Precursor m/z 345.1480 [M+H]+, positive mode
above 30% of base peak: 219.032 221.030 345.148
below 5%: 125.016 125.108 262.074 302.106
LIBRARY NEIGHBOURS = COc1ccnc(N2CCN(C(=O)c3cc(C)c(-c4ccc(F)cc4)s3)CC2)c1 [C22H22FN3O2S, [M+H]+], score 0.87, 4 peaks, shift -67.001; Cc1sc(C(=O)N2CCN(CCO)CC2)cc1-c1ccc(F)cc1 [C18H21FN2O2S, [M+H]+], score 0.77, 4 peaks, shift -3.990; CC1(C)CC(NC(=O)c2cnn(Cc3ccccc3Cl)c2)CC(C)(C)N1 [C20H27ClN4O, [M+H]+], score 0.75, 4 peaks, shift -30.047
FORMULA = C18H21ClN4O
FRAGMENTS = 219.032 C11H8ClN2O+
GROUPS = amide; tertiary amine; benzene ring; piperazine; pyrazole; aryl chloride
SMILES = O=C(c1cnn(Cc2ccccc2Cl)c1)N1CCN(C2CC2)CC1
INSTRUMENT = Bruker timsTOF Pro 2
COLLISION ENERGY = 20 eV
CCS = 187.1
